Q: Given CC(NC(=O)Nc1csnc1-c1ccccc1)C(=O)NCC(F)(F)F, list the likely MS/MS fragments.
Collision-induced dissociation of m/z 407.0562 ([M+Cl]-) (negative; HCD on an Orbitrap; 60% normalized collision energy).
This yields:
<masses>169.0587 149.0525 68.9952 175.0318 109.0402 41.9981 129.0463 86.0042 71.9908 65.9979 70.9830 97.0402</masses>
<heights>100 46 38 25 13 12 7 5 4 3 2 2</heights>
<assignment>"" "" "CF3-" "" "C5H5N2O-" "CNO-" "" "C3HFNO-" "" "C3NO-" "" "C4H5N2O-"</assignment>
